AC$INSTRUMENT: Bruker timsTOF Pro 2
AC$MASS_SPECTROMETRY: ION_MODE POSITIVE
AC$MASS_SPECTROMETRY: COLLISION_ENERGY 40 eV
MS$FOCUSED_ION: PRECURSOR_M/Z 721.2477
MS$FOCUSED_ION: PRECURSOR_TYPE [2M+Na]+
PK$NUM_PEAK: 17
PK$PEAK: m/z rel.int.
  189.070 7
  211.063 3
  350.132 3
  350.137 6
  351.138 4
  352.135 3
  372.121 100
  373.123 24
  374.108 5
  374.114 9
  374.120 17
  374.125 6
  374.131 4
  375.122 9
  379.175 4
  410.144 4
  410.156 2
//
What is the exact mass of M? 349.1306
Deduce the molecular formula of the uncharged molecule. C16H20ClN5O2
Functional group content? amide; aniline nitrogen; benzene ring; pyrazole; aryl chloride
Suggested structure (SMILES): c1(C)cc(NC(=O)CNc2ccc(Cl)cc2C(=O)NCC)n(C)n1
